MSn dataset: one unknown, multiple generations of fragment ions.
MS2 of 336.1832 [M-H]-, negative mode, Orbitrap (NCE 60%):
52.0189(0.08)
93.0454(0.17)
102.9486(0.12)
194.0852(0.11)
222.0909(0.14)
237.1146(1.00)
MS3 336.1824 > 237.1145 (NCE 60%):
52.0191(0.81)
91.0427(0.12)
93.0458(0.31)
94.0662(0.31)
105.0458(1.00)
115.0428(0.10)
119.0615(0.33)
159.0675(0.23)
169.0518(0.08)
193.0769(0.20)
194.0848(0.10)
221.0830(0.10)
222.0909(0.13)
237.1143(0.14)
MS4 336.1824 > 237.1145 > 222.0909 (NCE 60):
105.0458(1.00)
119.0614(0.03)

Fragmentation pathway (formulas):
C19H22N5O- -(C5H9NO)-> C14H13N4- -(CH3)-> C13H10N4-
Formula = C19H23N5O
Name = N-BUTYL-2-{5,7-DIMETHYL-2-PHENYL-[1,2,4]TRIAZOLO[1,5-A]PYRIMIDIN-6-YL}ACETAMIDE
Smiles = CCCCNC(=O)Cc1c(C)nc2nc(-c3ccccc3)nn2c1C
